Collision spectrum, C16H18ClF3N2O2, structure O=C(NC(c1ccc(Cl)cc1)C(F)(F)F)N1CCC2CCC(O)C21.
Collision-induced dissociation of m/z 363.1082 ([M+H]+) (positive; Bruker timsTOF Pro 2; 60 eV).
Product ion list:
peak 77.040 / 0.36, peak 81.071 / 0.15 = C6H9+, peak 82.066 / 0.26 = C5H8N+, peak 91.055 / 0.34 = C7H7+, peak 93.070 / 0.20, peak 110.097 / 0.62 = C7H12N+, peak 143.006 / 1.00, peak 193.004 / 0.36 = C8H5ClF3+
